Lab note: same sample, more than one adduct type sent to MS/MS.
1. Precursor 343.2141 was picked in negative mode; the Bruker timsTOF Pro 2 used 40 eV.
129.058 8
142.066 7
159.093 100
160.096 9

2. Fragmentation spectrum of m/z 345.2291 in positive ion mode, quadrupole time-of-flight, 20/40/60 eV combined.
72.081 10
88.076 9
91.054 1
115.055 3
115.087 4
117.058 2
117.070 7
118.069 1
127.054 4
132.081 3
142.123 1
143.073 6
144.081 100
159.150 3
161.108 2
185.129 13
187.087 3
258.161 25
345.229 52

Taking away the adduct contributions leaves 344.2214 from 343.2141 as [M-H]-; 344.2218 from 345.2291 as [M+H]+.
Neutral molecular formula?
C19H28N4O2
For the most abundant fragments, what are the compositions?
from the [M+H]+ precursor, 258.161 C15H20N3O+, 185.129 C9H17N2O2+, 144.081 C10H10N+, 88.076 C4H10NO+, 72.081 C4H10N+
Output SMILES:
CC(C)(CNC(=O)NCCc1c[nH]c2ccccc12)N1CCOCC1
